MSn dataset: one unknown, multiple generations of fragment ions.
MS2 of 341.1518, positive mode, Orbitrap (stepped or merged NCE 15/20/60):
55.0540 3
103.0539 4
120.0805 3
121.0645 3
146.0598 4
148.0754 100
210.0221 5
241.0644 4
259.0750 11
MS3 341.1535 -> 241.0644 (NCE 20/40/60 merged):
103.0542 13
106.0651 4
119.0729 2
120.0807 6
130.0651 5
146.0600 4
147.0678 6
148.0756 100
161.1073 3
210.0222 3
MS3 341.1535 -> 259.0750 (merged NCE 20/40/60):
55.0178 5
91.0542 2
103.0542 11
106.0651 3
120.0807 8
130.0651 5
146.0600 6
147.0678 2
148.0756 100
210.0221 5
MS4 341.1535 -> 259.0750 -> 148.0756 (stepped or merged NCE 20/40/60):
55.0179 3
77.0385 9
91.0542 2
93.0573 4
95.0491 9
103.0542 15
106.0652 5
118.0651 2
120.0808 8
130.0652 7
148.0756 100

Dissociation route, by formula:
C16H25N2O4S+ -(C6H12O)-> C10H13N2O3S+
C16H25N2O4S+ -(C6H10)-> C10H15N2O4S+ -(CH5NO3S)-> C9H10NO+
{"adduct": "[M+H]+", "formula": "C16H24N2O4S", "smiles": "CN(C1CCCCC1)S(=O)(=O)Nc1cccc(CCC(=O)O)c1"}
